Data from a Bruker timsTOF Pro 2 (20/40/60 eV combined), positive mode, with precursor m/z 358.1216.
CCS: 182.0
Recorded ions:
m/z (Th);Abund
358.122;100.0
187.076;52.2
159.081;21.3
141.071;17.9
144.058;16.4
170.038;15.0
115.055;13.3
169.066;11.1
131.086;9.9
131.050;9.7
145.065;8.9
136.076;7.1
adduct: [M+H]+
neutral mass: 357.1132
fragments: 187.076 C12H11O2+, 170.038 C8H9ClNO+, 169.066 C12H9O+, 159.081 C11H11O+, 144.058 C7H11ClN+, 141.071 C11H9+, 131.086 C10H11+, 115.055 C9H7+
formula: C20H20ClNO3
rdbe: 11
smiles: COc1cc(Cl)c(NC(=O)C2CC23CCOc2ccccc23)cc1C
